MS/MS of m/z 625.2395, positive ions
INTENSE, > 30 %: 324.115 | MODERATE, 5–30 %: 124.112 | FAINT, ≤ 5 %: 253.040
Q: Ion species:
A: [2M+Na]+
Q: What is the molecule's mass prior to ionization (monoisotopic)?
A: 301.1249
Q: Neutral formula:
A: C16H19N3OS
Q: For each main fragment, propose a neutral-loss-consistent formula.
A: 324.115 C16H19N3NaOS+; 124.112 C8H14N+
Q: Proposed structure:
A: O=C(Nc1nccc2sccc12)C(C1CC1)N1CCCC1
Q: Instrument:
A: Bruker timsTOF Pro 2
Q: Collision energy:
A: 40 eV
Q: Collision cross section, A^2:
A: 257.9
